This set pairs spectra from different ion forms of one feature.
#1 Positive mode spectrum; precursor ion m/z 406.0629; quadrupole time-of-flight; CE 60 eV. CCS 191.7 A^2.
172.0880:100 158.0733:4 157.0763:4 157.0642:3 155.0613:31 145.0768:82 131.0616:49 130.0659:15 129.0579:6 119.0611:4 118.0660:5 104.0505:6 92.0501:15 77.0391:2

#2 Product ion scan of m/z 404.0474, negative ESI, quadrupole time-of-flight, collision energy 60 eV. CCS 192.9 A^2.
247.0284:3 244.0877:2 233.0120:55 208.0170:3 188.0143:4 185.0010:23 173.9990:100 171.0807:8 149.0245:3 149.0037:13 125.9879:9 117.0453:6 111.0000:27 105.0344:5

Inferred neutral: 405.0556 from 406.0629 as [M+H]+, 405.0547 from 404.0474 as [M-H]-
- Give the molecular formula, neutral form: C18H16ClN3O4S
- What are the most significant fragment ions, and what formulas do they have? from the [M+H]+ precursor, 157.0763 C10H9N2+, 145.0768 C9H9N2+
- Top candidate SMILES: COC(=O)c1ccc(S(=O)(=O)Nc2cc(C)nn2-c2ccccc2)cc1Cl
